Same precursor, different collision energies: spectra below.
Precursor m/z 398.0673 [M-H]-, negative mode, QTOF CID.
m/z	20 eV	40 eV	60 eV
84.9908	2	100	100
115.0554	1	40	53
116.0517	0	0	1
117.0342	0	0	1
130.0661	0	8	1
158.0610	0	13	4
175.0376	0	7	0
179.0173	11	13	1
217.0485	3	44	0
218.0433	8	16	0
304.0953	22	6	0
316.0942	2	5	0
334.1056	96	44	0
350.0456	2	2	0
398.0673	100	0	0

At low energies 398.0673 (C18H15F3NO4S-) dominates the spectrum; 84.9908 (CF3O-) does so at high energies.
Question: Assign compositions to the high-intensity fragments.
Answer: 334.1056 C18H15F3NO2-, 304.0953 C17H13F3NO-, 218.0433 C9H7F3NO2-, 217.0485 C10H8F3O2-, 179.0173 C9H7O2S-, 158.0610 C10H8NO-, 115.0554 C9H7-, 84.9908 CF3O-
Question: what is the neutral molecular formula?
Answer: C18H16F3NO4S
Question: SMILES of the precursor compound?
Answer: Cc1cc(C(=O)NC2CS(=O)(=O)Cc3ccccc32)ccc1OC(F)(F)F
Question: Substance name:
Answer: N-(2,2-dioxo-3,4-dihydro-1H-2lambda6-benzothiopyran-4-yl)-3-methyl-4-(trifluoromethoxy)benzamide
